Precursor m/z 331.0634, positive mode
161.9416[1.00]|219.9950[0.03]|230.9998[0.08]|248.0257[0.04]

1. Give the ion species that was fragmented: [M+H]+
2. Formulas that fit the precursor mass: C9H9F2N8O2P (+2.1 ppm), C12H15ClN4O3S (+2.4 ppm), C12H14F4O4S (+3.7 ppm), C13H8ClFN8 (+5.1 ppm); 101 CHNOPSFCl formulas within 10 ppm
3. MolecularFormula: C12H15ClN4O3S
4. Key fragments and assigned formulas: 248.0257 C8H11ClN3O2S+; 230.9998 C8H8ClN2O2S+; 161.9416 C4HClNO2S+
5. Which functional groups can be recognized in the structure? amide, urea, pyrrolidine, aryl chloride
6. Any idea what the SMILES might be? Clc1c(O)nsc1C(=O)N1CCC(NC(=O)NC2CC2)C1
7. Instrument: Bruker timsTOF Pro 2
8. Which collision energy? 40 eV
9. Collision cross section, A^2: 171.9
